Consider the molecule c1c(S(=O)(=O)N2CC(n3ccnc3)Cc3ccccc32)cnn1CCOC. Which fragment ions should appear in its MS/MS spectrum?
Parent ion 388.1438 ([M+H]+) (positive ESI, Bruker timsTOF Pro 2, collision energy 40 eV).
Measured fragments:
95.061:20 114.996:21 130.066:999 130.992:28 159.023:34 169.077:133 170.083:71 173.038:60 189.033:304 191.049:32
